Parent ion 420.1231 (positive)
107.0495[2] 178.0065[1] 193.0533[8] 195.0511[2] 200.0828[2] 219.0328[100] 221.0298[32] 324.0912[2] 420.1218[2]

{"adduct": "[M+H]+", "candidate_formulas": "C14H16F3N7O5 (-1.6 ppm), C22H18ClN5O2 (+2.2 ppm), C14H28Cl2FN5S2 (+2.6 ppm), C14H25ClF3N5S2 (-8.1 ppm), C11H20F3N7O5S (-9.7 ppm); 191 CHNOPSFCl formulas within 10 ppm", "formula": "C22H18ClN5O2", "fragments": "219.0328 C11H8ClN2O+, 193.0533 C10H10ClN2+", "smiles": "Cc1cc(Oc2ncccn2)ccc1NC(=O)c1cn(C)nc1-c1ccccc1Cl", "instrument": "Bruker timsTOF Pro 2", "collision_energy": "40 eV", "ccs": "202.1"}
